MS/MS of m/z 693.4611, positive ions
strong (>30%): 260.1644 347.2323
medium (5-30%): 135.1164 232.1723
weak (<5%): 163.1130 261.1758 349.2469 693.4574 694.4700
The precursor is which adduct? [2M+H]+
Neutral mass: 346.2256
Formula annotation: C20H30N2O3
Assign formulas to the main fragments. 347.2323 C20H31N2O3+; 260.1644 C16H22NO2+; 135.1164 C10H15+
Calculate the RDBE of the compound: 7
Which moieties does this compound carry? amide; alcohol; pyrrolidine
Tentative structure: O=C(C1CCCN1C(=O)C12CC3CC(CC(C3)C1)C2)N1CCC(O)C1
Identify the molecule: (3S)-1-[1-(adamantane-1-carbonyl)pyrrolidine-2-carbonyl]pyrrolidin-3-ol
Which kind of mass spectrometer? Bruker timsTOF Pro 2
Which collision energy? stepped 20/40/60 eV
CCS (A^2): 253.2
